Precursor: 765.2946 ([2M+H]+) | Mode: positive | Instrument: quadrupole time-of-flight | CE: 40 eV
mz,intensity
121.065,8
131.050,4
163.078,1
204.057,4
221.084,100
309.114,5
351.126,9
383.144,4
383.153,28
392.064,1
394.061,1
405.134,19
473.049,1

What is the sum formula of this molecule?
C20H19FN4O3
Formula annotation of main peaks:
204.057 C10H7FN3O+, 121.065 C8H9O+
Propose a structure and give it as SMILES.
c1(F)ccc(-n2nc(C(=O)NC(CC(=O)OC)c3ccccc3)nc2C)cc1
